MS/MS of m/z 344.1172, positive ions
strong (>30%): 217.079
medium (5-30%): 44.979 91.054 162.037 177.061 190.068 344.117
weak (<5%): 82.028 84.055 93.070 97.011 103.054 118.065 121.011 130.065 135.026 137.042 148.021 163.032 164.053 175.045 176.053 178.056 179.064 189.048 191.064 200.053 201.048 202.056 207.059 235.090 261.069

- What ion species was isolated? [M+H]+
- what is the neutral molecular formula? C16H17N5O2S
- Annotate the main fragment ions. 217.079 C12H13N2S+; 190.068 C11H12NS+; 164.053 C9H10NS+; 163.032 C8H7N2S+; 162.037 C9H8NS+
- Substructure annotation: ester, benzene ring, thiazole
- Inferred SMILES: Cc1ccc(C)c2sc(N3CC(OC(=O)c4cn(C)nn4)C3)nc12
- Instrument: Orbitrap ID-X, MSn scans merged into one pseudo-MS2
- CE: stepped or merged NCE 20/30/40/60
